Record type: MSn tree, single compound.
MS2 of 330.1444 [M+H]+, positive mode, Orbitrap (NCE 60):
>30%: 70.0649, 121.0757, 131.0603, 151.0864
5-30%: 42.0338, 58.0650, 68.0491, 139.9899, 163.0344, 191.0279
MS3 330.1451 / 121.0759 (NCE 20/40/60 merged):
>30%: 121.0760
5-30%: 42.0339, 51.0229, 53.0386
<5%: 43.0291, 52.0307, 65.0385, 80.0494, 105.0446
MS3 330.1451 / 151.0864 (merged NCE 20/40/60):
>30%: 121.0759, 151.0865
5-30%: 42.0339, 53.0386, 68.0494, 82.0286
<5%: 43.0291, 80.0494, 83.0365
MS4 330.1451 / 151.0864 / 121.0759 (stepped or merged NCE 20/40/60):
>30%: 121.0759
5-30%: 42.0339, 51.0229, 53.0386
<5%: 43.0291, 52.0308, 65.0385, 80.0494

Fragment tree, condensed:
C17H20N3O4+, minus C10H11NO4 gives C7H9N2+
C17H20N3O4+, minus C9H9NO3 gives C8H11N2O+, minus CH2O gives C7H9N2+
Anyone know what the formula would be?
C17H19N3O4
Structure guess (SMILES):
COC(=O)c1ccc(C(=O)NCc2nn(C)c3c2COCC3)cc1
